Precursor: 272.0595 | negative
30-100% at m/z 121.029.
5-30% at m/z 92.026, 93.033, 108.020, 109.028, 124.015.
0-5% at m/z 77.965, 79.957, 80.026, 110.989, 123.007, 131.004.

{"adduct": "[M-H]-", "neutral_mass": "273.0671", "formula": "C11H15NO5S", "fragments": "121.029 C7H5O2-, 108.020 C6H4O2-, 93.033 C6H5O-", "smiles": "COc1cccc(O)c1S(=O)(=O)NC1CCOC1", "instrument": "Bruker timsTOF Pro 2", "collision_energy": "60 eV", "ccs": "166.9"}
